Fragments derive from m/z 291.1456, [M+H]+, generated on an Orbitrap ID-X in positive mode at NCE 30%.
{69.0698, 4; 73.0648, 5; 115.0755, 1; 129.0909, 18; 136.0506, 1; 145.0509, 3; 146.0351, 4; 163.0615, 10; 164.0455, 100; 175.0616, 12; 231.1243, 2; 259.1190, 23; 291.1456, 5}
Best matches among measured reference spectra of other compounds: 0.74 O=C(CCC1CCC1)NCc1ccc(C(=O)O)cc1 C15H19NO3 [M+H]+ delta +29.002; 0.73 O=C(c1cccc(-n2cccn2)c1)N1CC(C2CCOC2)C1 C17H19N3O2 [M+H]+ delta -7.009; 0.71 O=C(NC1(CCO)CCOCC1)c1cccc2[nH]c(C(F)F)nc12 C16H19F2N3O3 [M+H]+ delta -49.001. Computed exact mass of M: 290.1379. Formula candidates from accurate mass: C14H18N4O3 (+1.5 ppm), C11H19FN4O4 (-2.4 ppm), C11H22ClF3N2O (+3.6 ppm), C9H19ClN8O (+4.4 ppm), C13H23ClN2O3 (-4.8 ppm); 10 CHNOPSFCl formulas within 5 ppm. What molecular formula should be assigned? C14H18N4O3. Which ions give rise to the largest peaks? 259.1190 C13H15N4O2+, 175.0616 C8H7N4O+, 129.0909 C7H13O2+. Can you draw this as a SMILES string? c1cnc2nc[nH]c2c1C(=O)NCCC(C)(C)C(=O)OC.
